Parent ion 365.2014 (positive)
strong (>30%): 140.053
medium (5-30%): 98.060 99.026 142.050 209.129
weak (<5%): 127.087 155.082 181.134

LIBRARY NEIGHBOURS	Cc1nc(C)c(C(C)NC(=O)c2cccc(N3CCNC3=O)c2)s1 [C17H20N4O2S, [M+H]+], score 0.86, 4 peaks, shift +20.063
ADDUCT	[M+H]+
CANDIDATE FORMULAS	C18H28N4O2S (+2.3 ppm), C17H30ClFN2O3 (+3.4 ppm), C9H27F2N8O3P (+8.1 ppm); 46 CHNOPSFCl formulas within 10 ppm
FORMULA	C18H28N4O2S
SMILES	Cc1nc(C)c(C(C)NC(=O)C2CCCN(C(=O)N3CCCC3)C2)s1
NAME	N-[1-(2,4-dimethyl-1,3-thiazol-5-yl)ethyl]-1-(pyrrolidine-1-carbonyl)piperidine-3-carboxamide
INSTRUMENT	Bruker timsTOF Pro 2
COLLISION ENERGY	40 eV
CCS	195.6
